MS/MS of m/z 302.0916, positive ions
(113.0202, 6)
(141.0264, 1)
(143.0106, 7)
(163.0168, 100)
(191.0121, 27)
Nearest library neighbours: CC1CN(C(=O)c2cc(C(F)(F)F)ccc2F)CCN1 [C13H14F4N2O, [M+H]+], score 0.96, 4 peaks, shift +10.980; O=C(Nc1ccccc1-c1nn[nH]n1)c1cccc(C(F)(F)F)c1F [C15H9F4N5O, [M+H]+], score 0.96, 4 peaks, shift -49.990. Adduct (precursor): [M+H]+. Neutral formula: C13H11F4N3O. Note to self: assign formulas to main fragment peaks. 191.0121 C8H3F4O+; 163.0168 C7H3F4+; 143.0106 C7H2F3+. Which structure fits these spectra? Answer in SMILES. CN(C(=O)c1cc(C(F)(F)F)ccc1F)c1cnn(C)c1. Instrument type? Bruker timsTOF Pro 2. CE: 60 eV. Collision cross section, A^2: 168.8.
